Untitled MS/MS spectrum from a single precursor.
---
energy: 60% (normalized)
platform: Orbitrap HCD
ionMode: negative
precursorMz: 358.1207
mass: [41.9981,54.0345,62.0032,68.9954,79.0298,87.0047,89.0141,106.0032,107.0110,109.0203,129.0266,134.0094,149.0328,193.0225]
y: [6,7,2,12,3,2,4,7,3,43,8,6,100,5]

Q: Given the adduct [M-H]-, what is the neutral mass? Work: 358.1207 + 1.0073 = 359.1280 Da.
Of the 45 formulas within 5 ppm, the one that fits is C16H20F3N3OS (+0.2 ppm, RDBE 7).
Product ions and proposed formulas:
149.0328 C5H4F3N2-, loss of C11H15NOS
134.0094 C4HF3N2-, loss of C12H18NOS
129.0266 C5H3F2N2-, loss of C11H16FNOS
109.0203 C5H2FN2-, loss of C11H17F2NOS
89.0141 C5HN2-, loss of C11H18F3NOS
68.9954 CF3-, loss of C15H19N3OS
41.9981 CNO-, loss of C15H19F3N2S; cyanate
These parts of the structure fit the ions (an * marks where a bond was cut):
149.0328 *c1cn(C)nc1C(F)(F)F
134.0094 *c1cn(*)nc1C(F)(F)F
68.9954 *C(F)(F)F
Chemical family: Pyrazoles
Verdict: Penthiopyrad, formula C16H20F3N3OS, SMILES CC(C)CC(C)c1sccc1NC(=O)c1cn(C)nc1C(F)(F)F.
